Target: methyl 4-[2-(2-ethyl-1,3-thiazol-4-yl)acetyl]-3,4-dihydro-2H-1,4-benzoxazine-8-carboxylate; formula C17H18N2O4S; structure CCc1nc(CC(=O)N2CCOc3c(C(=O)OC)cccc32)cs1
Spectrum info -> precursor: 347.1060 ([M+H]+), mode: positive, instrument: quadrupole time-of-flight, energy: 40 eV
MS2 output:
70.9956	11
126.0377	100
134.0605	2
154.0326	14
162.0554	41
